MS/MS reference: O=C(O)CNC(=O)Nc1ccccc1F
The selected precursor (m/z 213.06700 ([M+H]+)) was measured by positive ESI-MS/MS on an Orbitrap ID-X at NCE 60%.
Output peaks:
63.02259; 31
65.03831; 28
76.03899; 230
81.03320; 110
83.02885; 713
90.03352; 493
92.04921; 46
108.04423; 36
110.03980; 1000
112.05541; 21
